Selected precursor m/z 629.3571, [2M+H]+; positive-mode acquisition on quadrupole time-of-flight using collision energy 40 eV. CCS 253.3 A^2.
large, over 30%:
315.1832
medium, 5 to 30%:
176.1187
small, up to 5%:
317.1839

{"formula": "C17H22N4O2", "fragments": "315.1832 C17H23N4O2+; 176.1187 C10H14N3+", "rdbe": "9", "groups": "amide; lactam; benzene ring; imidazole", "smiles": "C(CC)n1c(NC(=O)C2CC(C)CC(=O)N2)nc2ccccc21"}
